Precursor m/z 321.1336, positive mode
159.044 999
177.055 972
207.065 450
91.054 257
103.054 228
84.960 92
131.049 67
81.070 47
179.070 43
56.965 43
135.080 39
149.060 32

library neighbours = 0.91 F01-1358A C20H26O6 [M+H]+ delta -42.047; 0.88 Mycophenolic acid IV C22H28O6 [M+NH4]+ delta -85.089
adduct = [M+H]+
formula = C17H20O6
rdbe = 8
np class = Polyketides; Cyclic polyketides; Phthalide derivatives
smiles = COc1c(C)c2c(c(O)c1CC=C(C)CCC(=O)O)C(=O)OC2
name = mycophenolic acid
instrument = Orbitrap ID-X
collision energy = NCE 60%
